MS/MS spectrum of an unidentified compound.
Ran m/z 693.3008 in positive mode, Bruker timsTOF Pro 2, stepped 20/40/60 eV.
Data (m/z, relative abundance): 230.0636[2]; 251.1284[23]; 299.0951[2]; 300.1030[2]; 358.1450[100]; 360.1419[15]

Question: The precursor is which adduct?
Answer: [2M+Na]+
Question: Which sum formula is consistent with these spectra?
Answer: C18H25NO3S
Question: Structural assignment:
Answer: COCCS(=O)Cc1cccc(NC(=O)C2CC3CCC2C3)c1
